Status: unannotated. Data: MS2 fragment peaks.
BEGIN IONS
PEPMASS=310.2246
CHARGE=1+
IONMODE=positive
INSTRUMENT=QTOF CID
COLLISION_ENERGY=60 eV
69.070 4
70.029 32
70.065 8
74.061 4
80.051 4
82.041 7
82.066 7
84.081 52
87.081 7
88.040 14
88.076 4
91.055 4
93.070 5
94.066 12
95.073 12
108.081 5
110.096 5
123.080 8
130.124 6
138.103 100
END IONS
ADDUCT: [M+H]+
NEUTRAL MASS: 309.2165
FORMULA: C15H27N5O2
SMILES: CCC1(C)CN(C(=O)NCc2n[nH]c(C(C)(C)C)n2)CCO1
